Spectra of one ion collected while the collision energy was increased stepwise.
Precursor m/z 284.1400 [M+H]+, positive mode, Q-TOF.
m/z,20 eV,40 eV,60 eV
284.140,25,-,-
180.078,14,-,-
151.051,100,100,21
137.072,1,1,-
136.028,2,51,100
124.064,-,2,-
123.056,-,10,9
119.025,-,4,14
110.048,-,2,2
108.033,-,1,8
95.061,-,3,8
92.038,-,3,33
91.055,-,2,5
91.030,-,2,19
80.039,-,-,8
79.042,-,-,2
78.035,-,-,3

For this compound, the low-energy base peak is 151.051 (C7H7N2O2+) and the high-energy base peak is 136.028 (C6H4N2O2+).
Fragments: 180.078 C8H10N3O2+, 151.051 C7H7N2O2+, 136.028 C6H4N2O2+, 119.025 C6H3N2O+, 92.038 C5H4N2+, 91.030 C5H3N2+
Formula: C16H17N3O2
Smiles: COc1ncccc1NC(=O)N1CCC1c1ccccc1
